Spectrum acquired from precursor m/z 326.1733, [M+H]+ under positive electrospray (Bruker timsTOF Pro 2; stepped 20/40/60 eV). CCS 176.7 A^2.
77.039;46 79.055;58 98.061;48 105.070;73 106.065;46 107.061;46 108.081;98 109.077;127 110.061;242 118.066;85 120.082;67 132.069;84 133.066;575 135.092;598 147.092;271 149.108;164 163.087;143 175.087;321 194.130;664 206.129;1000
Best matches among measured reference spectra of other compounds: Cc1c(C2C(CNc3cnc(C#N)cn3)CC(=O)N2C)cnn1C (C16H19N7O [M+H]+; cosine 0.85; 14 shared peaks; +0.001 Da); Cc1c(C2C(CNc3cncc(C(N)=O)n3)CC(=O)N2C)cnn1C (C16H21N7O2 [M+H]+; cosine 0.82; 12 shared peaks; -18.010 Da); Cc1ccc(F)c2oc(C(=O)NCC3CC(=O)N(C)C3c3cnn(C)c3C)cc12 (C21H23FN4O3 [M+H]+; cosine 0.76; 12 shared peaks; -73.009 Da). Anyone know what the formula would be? C16H19N7O. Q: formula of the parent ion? C16H20N7O+. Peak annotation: 206.129 C11H16N3O+; 194.130 C10H16N3O+; 175.087 C10H11N2O+; 147.092 C9H11N2+; 135.092 C8H11N2+. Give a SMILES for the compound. Cc1c(C2C(CNc3nccnc3C#N)CC(=O)N2C)cnn1C.
